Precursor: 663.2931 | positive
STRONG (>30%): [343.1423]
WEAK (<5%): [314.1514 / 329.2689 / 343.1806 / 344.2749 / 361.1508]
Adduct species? [2M+Na]+. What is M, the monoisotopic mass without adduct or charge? 320.1525. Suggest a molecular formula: C20H20N2O2. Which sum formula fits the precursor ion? C40H40N4NaO4+. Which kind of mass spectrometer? Bruker timsTOF Pro 2. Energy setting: 40 eV. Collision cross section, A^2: 263.3.
